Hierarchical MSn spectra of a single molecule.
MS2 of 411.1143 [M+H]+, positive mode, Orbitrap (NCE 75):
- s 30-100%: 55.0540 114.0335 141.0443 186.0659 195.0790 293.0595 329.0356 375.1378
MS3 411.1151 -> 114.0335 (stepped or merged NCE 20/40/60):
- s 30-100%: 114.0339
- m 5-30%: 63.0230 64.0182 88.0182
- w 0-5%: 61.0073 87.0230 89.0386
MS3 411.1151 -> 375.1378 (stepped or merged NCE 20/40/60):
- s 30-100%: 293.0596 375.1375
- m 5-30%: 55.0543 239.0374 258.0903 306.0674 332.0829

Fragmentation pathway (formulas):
C22H21Cl2N4+ -(ClH)-> C22H20ClN4+
formula: C22H20Cl2N4
class: Organoheterocyclic compounds > Quinolines and derivatives > Imidazoquinolines
smiles: C1(c2nc3c([nH]2)c(Nc2ccc(Cl)c(Cl)c2)nc2ccccc23)CCCCC1
